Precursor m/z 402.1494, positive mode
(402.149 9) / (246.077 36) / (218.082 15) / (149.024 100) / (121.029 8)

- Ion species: [M+H]+
- Candidate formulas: C12H25ClFN7O3S (+2.3 ppm), C10H21F6N7OS (-2.8 ppm), C20H23N3O4S (+3.0 ppm), C17H25ClFN5OS (-7.8 ppm), C14H20FN7O6 (-9.4 ppm); 134 CHNOPSFCl formulas within 10 ppm
- Formula: C20H23N3O4S
- In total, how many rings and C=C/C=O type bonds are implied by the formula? 11
- Identify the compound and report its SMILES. CC(C)(C)c1csc(NC(=O)C2CCCN2C(=O)c2ccc3c(c2)OCO3)n1
- MS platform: Bruker timsTOF Pro 2
- CE: stepped 20/40/60 eV
- CCS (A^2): 201.3
